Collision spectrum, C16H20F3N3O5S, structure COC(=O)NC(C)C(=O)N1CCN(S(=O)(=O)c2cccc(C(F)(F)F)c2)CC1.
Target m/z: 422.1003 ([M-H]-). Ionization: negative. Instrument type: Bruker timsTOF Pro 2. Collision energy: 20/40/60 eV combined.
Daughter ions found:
strong (>30%): 293.057 [C11H12F3N2O2S-] 390.074 [C15H15F3N3O4S-]
medium (5-30%): 139.051 [C6H7N2O2-] 208.986 208.991 224.001 391.082 [C15H16F3N3O4S-] 422.098 [C16H19F3N3O5S-]
Collision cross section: 186.6
